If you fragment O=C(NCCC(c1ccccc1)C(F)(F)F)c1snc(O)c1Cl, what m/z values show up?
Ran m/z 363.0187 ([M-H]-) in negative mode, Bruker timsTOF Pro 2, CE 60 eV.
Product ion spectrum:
s (above 30% of base peak):
90.942,216.028
m (5-30%):
196.022,215.020,132.939 [C3ClNOS-],96.999,195.016,169.014,164.052,126.996,184.059
w (below 5%):
69.989,97.969 [C3NOS-],73.980,160.056 [C10H7FN-]
CCS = 175.6
